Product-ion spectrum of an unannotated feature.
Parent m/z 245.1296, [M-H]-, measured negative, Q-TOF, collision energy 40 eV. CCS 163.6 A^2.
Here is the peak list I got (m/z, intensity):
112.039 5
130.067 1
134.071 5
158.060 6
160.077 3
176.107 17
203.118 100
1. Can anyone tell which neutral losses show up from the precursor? C2H2O (ketene) to 203.118
2. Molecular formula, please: C14H18N2O2
3. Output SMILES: CC(=O)NC(C)C(=O)NC1CC1c1ccccc1
